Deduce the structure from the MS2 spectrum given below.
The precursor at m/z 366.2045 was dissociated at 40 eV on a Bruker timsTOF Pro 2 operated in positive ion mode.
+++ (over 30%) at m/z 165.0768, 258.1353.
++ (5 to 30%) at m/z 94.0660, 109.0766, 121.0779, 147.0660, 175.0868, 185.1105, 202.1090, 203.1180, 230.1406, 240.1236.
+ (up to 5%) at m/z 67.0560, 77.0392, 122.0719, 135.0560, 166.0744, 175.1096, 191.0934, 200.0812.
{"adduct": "[M+H]+", "precursor_ion": "C19H24N7O+", "formula": "C19H23N7O", "smiles": "Cc1cccc(NC(=O)C2CCCN(c3nc(C)nc4c3cnn4C)C2)n1"}
